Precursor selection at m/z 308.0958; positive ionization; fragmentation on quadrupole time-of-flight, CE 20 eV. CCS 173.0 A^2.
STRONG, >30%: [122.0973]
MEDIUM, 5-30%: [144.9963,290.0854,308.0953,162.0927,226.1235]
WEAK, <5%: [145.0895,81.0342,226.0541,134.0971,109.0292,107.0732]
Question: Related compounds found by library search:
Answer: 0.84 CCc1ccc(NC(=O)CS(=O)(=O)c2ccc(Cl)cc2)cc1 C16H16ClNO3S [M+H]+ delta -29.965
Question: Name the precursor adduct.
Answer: [M+H]+
Question: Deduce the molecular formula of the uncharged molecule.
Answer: C15H17NO4S
Question: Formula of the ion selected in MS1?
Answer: C15H18NO4S+
Question: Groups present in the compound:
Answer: amide, sulfone, benzene ring, furan
Question: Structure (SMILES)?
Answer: Cc1cc(C)cc(NC(=O)CS(=O)(=O)c2ccoc2C)c1
